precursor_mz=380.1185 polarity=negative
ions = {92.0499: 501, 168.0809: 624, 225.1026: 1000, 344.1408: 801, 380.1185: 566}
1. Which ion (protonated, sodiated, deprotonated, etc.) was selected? [M+Cl]-
2. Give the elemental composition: C21H19N3O2
3. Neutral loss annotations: ClH (hydrogen chloride) to 344.1408
4. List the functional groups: amide; urea; benzene ring
5. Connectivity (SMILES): c1(C(=O)N(C)c2ccccc2)cccc(NC(=O)Nc2ccccc2)c1
6. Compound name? 3-[(anilinocarbonyl)amino]-N-methyl-N-phenylbenzamide
7. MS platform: Orbitrap ID-X
8. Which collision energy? stepped or merged NCE 15/20/60
